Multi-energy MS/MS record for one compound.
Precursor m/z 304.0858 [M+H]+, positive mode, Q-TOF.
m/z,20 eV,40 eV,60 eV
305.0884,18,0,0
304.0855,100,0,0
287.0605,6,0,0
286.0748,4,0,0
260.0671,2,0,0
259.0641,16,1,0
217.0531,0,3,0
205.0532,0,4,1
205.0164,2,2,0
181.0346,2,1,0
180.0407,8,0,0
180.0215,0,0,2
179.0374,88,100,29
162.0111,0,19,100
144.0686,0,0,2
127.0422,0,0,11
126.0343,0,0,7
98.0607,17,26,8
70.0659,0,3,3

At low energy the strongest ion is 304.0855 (C15H15ClN3O2+), but at high energy 162.0111 (C9H5ClN+) outgrows it.
1. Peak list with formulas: 259.0641 C14H12ClN2O+; 179.0374 C9H8ClN2+; 162.0111 C9H5ClN+; 127.0422 C9H5N+; 98.0607 C5H8NO+
2. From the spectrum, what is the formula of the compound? C15H14ClN3O2
3. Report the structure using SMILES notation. c12ccc(Cl)cc1nc(NC(=O)C1CCCC(=O)N1)cc2
